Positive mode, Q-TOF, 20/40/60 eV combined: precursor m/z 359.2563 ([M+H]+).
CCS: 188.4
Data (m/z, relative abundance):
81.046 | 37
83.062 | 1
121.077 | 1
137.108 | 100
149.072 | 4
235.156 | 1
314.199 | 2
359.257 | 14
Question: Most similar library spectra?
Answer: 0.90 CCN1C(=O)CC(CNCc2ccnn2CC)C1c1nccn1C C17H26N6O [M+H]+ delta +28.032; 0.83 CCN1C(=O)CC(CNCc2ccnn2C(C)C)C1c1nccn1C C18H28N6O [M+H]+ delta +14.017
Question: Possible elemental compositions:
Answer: C19H30N6O (+2.6 ppm), C14H30F4N6 (+6.2 ppm), C18H34N2O5 (+6.3 ppm), C20H35FO4 (-8.1 ppm); 17 CHNOPSFCl formulas within 10 ppm
Question: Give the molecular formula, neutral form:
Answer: C19H30N6O
Question: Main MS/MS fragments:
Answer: 149.072 C8H9N2O+; 137.108 C8H13N2+; 81.046 C4H5N2+
Question: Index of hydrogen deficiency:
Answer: 8
Question: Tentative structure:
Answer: CCN1C(=O)CC(CNCc2cnn(CC(C)C)c2)C1c1nccn1C
